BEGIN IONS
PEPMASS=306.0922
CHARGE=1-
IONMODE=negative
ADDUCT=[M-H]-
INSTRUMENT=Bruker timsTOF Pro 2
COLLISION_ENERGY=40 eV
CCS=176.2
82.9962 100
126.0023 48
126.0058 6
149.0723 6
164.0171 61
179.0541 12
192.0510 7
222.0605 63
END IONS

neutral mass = 307.0991
formula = C14H17N3O3S
name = N-[(3-methyl-1,2,4-oxadiazol-5-yl)(oxan-4-yl)methyl]thiophene-3-carboxamide
smiles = C1(C(NC(=O)c2ccsc2)c2nc(C)no2)CCOCC1
